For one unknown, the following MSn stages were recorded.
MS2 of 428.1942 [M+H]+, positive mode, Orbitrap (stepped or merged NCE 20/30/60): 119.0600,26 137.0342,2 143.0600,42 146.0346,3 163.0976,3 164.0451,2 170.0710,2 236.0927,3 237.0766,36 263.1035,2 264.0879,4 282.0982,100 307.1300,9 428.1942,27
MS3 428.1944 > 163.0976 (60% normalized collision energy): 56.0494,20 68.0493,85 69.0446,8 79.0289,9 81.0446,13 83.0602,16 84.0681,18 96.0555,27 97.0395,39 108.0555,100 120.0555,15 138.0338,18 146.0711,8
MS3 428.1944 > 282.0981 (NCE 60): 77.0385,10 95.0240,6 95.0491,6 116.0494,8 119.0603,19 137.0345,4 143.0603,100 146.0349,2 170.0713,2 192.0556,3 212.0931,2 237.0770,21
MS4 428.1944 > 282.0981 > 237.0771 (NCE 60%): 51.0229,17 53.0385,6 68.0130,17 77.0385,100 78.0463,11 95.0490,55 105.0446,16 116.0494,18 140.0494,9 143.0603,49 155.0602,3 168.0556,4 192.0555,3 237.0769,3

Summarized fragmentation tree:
C22H22N9O+ -(C14H11N5O)-> C8H11N4+
Formula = C22H21N9O
Smiles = O=C(c1cn(-c2cc(Nc3ccccc3)ncn2)cn1)N1CCN(c2ncccn2)CC1
Name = N-PHENYL-6-{4-[4-(PYRIMIDIN-2-YL)PIPERAZINE-1-CARBONYL]-1H-IMIDAZOL-1-YL}PYRIMIDIN-4-AMINE
